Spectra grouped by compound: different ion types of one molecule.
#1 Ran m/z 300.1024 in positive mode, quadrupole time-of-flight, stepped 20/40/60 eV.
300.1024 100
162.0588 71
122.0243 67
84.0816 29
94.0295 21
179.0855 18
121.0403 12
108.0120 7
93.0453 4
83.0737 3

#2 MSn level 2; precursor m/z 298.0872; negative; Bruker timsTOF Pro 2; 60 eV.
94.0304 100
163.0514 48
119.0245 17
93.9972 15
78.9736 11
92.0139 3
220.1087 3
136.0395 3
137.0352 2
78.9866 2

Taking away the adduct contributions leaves 299.0951 from 300.1024 as [M+H]+; 299.0945 from 298.0872 as [M-H]-.
MolecularFormula: C12H17N3O4S. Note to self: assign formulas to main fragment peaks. from the [M-H]- precursor, 163.0514 C8H7N2O2-; 119.0245 C6H3N2O-; 94.0304 C5H4NO-; 93.9972 CH4NO2S-; 78.9736 HNO2S-. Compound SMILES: CS(=O)(=O)N1CCCC(NC(=O)c2cccnc2O)C1.
